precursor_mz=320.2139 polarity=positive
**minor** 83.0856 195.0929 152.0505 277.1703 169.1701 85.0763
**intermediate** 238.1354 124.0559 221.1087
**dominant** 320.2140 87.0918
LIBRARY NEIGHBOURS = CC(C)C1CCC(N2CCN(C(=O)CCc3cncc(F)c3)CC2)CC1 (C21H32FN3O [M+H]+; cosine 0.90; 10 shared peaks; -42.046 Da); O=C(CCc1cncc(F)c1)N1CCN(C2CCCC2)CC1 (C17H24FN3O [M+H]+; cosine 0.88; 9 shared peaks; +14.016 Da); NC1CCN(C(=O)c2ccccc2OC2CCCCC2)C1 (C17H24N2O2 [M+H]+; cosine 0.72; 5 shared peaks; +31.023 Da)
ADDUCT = [M+H]+
FORMULA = C18H26FN3O
FRAGMENTS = 238.1354 C12H17FN3O+; 221.1087 C12H14FN2O+; 124.0559 C7H7FN+; 87.0918 C4H11N2+; 83.0856 C6H11+
GROUPS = amide, tertiary amine, pyridine, piperazine, aryl fluoride
SMILES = O=C(CCc1cncc(F)c1)N1CCN(C2CCCCC2)CC1
INSTRUMENT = Bruker timsTOF Pro 2
COLLISION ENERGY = stepped 20/40/60 eV
CCS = 171.9
